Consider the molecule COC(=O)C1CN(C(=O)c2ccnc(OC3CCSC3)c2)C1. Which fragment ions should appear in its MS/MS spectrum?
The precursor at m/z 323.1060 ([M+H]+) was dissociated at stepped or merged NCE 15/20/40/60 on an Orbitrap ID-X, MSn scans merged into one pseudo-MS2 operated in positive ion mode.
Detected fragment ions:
44.9791 (14) CHS+; 87.0259 (100) C4H7S+; 94.0286 (8) C5H4NO+; 95.0364 (27) C5H5NO+; 122.0235 (20) C6H4NO2+; 151.0500 (23) C7H7N2O2+; 237.0869 (48) C11H13N2O4+; 323.1059 (8) C15H19N2O4S+
